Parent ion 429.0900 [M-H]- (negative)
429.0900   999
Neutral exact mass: 430.0974. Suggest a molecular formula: C19H18F4N2O3S. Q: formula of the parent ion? C19H17F4N2O3S-. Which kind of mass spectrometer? Orbitrap ID-X. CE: 20% (normalized).
